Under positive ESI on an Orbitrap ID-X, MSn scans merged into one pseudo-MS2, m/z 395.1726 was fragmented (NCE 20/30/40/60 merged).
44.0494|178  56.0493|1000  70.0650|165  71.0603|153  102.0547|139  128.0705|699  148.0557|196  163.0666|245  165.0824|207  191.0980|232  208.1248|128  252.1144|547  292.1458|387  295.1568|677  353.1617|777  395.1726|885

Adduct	[M+H]+
Candidate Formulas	C18H23FN4O5 (+0.2 ppm), C17H29F2N2O2PS (-0.6 ppm), C14H22N10O2S (+1.4 ppm), C17H28ClFN2O5 (-4.5 ppm); 57 CHNOPSFCl formulas within 5 ppm
Formula	C18H23FN4O5
Neutral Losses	C2H2O (ketene) to 353.1617
Class	Piperazines
Smiles	CC(=O)NCC1CN(c2ccc(N3CCN(C(=O)CO)CC3)c(F)c2)C(=O)O1
Name	Eperezolid
